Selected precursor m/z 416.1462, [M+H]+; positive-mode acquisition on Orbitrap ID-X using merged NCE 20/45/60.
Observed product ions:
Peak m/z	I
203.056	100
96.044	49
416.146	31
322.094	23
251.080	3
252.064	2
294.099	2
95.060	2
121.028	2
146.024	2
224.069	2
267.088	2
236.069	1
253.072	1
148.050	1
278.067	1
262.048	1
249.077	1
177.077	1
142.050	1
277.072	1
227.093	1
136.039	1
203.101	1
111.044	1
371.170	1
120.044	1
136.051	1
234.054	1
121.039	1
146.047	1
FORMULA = C21H17N7O3
FRAGMENTS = 322.094 C16H12N5O3+; 203.056 C9H7N4O2+
GROUPS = amide; benzene ring; pyridine; pyrazole
SMILES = Cc1c(C(=O)Nc2cccc(C(=O)Nc3ccncc3)c2)cnn1-c1ccc(=O)[nH]n1
